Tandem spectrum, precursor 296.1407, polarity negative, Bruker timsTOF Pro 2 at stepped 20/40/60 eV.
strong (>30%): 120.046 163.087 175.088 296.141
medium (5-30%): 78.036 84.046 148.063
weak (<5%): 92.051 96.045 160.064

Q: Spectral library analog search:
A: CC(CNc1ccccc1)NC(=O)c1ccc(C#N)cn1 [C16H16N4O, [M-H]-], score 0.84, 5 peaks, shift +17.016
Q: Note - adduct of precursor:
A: [M-H]-
Q: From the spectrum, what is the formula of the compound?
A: C17H19N3O2
Q: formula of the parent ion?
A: C17H18N3O2-
Q: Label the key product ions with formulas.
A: 175.088 C10H11N2O-; 163.087 C9H11N2O-; 148.063 C8H8N2O-; 120.046 C7H6NO-; 78.036 C5H4N-
Q: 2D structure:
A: CC(NC(=O)CCNC(=O)c1ccccc1)c1ccncc1
